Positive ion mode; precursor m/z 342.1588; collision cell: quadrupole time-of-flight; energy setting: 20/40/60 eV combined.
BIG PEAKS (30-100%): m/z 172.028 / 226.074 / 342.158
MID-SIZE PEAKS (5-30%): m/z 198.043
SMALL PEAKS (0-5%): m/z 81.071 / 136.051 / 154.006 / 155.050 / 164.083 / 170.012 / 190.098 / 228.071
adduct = [M+H]+
formula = C16H24ClN3O3
smiles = Cn1ncc(N2CCC(OCC3CCCCO3)CC2)c(Cl)c1=O
name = 4-chloro-2-methyl-5-{4-[(oxan-2-yl)methoxy]piperidin-1-yl}-2,3-dihydropyridazin-3-one
